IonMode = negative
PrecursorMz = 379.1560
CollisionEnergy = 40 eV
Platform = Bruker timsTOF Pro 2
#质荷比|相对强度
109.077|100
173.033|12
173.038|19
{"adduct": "[M-H]-", "formula": "C16H24N6O3S", "smiles": "Cc1cc(N2CCCC(NS(=O)(=O)c3c[nH]c(C(C)C)n3)C2=O)n(C)n1", "name": "N-[1-(1,3-dimethyl-1H-pyrazol-5-yl)-2-oxopiperidin-3-yl]-2-(propan-2-yl)-1H-imidazole-4-sulfonamide"}
